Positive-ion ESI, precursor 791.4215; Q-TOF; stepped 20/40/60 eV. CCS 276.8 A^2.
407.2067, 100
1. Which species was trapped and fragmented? [2M+Na]+
2. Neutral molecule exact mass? 384.2161
3. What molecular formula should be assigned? C21H28N4O3
